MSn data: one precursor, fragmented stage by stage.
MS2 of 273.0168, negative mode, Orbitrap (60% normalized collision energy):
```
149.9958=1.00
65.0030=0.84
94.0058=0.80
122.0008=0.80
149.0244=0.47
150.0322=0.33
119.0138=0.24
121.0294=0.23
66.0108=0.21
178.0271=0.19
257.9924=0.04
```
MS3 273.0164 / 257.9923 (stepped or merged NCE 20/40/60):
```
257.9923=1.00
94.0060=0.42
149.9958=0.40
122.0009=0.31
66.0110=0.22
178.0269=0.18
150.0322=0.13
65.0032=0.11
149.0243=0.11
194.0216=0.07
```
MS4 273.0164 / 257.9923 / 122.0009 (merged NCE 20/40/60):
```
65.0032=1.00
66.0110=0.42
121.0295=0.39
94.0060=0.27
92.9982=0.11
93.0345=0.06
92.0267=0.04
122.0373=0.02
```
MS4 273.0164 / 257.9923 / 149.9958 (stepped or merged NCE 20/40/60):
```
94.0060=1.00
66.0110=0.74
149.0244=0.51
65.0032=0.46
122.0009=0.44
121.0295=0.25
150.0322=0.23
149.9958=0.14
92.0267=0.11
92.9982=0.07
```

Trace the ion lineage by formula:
C11H10ClO6-, minus CH3 gives C10H7ClO6-, minus C4H5ClO3 gives C6H2O3-
C11H10ClO6-, minus CH3 gives C10H7ClO6-, minus C3H5ClO2 gives C7H2O4-
- Name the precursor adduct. [M-H]-
- Elemental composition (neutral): C11H11ClO6
- Which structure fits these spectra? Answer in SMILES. COc1c(O)c(Cl)c2c(c1O)C(=O)OC(C)C2O
